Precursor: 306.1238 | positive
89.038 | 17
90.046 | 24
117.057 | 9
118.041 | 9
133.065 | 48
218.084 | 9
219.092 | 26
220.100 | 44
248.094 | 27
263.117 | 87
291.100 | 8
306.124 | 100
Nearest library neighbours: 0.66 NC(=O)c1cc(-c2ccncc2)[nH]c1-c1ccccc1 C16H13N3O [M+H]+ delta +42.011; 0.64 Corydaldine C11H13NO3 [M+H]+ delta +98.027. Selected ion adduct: [M+H]+. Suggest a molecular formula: C18H15N3O2. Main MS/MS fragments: 263.117 C17H15N2O+, 248.094 C16H12N2O+, 220.100 C15H12N2+. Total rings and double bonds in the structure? 13. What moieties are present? amide; methoxy; benzene ring; pyrimidine. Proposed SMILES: O=C(N)c1ccc(-c2nccc(-c3ccc(OC)cc3)n2)cc1. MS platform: Orbitrap ID-X, MSn scans merged into one pseudo-MS2. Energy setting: NCE 20/40/45/60 merged.
